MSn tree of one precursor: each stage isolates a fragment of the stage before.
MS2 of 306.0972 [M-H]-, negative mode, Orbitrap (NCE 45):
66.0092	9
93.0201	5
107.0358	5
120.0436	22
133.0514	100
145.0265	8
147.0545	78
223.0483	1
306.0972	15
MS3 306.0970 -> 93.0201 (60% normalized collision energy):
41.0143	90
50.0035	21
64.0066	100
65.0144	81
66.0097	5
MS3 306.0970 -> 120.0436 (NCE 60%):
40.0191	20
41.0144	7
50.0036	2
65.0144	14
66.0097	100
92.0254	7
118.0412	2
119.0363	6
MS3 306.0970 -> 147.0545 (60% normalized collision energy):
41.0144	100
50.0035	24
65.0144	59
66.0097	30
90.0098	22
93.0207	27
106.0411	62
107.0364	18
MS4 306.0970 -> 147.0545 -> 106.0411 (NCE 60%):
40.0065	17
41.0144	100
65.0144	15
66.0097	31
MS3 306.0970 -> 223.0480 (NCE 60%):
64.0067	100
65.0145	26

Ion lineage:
C14H11F3N5- -(C9H7F3N)-> C5H4N4-
C14H11F3N5- -(C8H6F3)-> C6H5N5- -(CHN2)-> C5H4N3-
- Neutral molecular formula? C14H12F3N5
- Putative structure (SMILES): n1cnn2c(NCc3ccc(C(F)(F)F)cc3)cc(C)nc12
